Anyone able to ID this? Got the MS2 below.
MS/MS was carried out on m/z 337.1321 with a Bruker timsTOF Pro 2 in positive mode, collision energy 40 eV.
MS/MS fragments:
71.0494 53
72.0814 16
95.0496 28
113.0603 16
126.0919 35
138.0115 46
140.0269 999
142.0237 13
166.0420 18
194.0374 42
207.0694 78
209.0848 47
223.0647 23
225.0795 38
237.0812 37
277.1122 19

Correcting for [M+H]+, the parent compound comes out at 337.1321 - 1.0073 = 336.1248 Da.
Taking C17H21ClN2O3 from the 66 candidates at 10 ppm (+2.2 ppm error, RDBE 8).
Reading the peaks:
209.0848 C11H14ClN2+, loss of C6H8O3
207.0694 C11H12ClN2+, loss of C6H10O3
140.0269 C7H7ClN+, loss of C10H15NO3
138.0115 C7H5ClN+, loss of C10H17NO3
71.0494 C4H7O+, loss of C13H15ClN2O2
So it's CN(CC1(CC(=O)O)CC1)C1CCN(c2ccccc2Cl)C1=O, which fits C17H21ClN2O3.
